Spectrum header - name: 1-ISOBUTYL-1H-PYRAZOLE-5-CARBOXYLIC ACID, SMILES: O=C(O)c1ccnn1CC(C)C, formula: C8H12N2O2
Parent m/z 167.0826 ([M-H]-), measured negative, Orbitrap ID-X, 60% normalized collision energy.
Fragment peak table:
```text
1) 67.030; 100%
2) 96.082; 15%
3) 40.019; 9%
4) 41.998; 7%
```
